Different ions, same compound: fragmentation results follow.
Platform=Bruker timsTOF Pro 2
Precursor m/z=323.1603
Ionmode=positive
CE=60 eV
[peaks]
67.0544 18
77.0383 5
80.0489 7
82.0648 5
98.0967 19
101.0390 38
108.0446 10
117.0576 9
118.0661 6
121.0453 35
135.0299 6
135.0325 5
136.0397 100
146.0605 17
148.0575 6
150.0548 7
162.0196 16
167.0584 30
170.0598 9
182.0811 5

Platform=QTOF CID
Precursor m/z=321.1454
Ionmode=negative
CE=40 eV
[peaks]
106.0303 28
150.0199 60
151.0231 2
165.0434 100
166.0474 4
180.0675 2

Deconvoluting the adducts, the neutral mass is 322.1530 from 323.1603 as [M+H]+, 322.1527 from 321.1454 as [M-H]-.
Formula: C16H22N2O5
Fragments: from the [M+H]+ precursor, 162.0196 C8H4NO3+, 136.0397 C7H6NO2+, 108.0446 C6H6NO+, 98.0967 C6H12N+, 67.0544 C5H7+
Smiles: COC(=O)c1ccc(NC(=O)N(C)C2(CO)CCC2)c(OC)c1
